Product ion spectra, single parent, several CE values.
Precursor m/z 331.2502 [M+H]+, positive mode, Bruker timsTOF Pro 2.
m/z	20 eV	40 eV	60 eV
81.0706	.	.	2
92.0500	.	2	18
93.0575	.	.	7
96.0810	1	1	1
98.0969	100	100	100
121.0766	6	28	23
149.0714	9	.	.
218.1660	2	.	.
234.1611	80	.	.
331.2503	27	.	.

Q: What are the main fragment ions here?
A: 234.1611 C13H20N3O+, 121.0766 C7H9N2+, 98.0969 C6H12N+, 92.0500 C6H6N+
Q: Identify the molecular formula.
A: C19H30N4O
Q: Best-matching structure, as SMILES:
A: O=C(CN(Cc1ccccn1)C1CCCNCC1)NCC1CCC1
